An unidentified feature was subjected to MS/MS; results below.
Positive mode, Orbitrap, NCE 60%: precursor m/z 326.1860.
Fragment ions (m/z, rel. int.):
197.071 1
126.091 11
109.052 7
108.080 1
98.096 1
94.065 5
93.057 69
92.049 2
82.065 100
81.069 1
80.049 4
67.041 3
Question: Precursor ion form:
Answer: [M+H]+
Question: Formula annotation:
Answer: C19H23N3O2
Question: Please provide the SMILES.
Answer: c1cc(NC(=O)CCC2CCNC2)ccc1OCc1ccncc1
